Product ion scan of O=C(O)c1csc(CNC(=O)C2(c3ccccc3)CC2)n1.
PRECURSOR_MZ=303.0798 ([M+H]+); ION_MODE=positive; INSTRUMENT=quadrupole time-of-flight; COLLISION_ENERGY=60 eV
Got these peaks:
mz=117.0704 int=43
mz=115.0549 int=100
mz=91.0548 int=63
